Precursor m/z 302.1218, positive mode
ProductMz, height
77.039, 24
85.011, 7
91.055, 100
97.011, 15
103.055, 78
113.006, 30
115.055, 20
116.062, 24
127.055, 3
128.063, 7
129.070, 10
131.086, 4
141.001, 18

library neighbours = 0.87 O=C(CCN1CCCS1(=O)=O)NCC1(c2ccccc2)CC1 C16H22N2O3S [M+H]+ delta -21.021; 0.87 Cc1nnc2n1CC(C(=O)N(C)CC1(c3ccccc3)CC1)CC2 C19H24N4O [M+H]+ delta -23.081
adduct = [M+H]+
candidate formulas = C11H18F3NO5 (+2.7 ppm), C17H19NO2S (+2.9 ppm), C9H15N7O5 (+3.5 ppm), C9H15F4N5O2 (-5.5 ppm); 35 CHNOPSFCl formulas within 10 ppm
formula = C17H19NO2S
fragments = 113.006 C5H5OS+; 103.055 C8H7+; 91.055 C7H7+
groups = carboxylic acid, tertiary amine, benzene ring, thiophene
smiles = CN(Cc1ccc(C(=O)O)s1)CC1(c2ccccc2)CC1
instrument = Bruker timsTOF Pro 2
collision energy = 60 eV
ccs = 167.9
